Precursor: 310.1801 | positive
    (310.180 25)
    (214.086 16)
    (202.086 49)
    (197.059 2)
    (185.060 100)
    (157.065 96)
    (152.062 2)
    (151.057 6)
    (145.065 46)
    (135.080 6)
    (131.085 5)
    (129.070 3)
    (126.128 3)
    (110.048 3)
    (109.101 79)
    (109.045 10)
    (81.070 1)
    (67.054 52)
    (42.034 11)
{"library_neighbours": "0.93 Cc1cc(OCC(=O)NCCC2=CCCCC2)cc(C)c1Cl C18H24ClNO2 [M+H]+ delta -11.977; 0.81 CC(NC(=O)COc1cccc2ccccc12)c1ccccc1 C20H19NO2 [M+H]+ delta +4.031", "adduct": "[M+H]+", "neutral_mass": "309.1729", "formula": "C20H23NO2", "fragments": "185.060 C12H9O2+, 157.065 C11H9O+, 109.101 C8H13+", "rdbe": "10", "smiles": "O=C(COc1ccc2ccccc2c1)NCCC1=CCCCC1", "instrument": "Orbitrap ID-X", "collision_energy": "30% (normalized)"}
